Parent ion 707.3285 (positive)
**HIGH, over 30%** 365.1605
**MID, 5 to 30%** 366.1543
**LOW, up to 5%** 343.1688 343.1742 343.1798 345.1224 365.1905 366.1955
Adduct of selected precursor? [2M+Na]+. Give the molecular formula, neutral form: C18H22N4O3. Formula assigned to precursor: C36H44N8NaO6+. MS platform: Bruker timsTOF Pro 2. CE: 40 eV. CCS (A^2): 266.1.
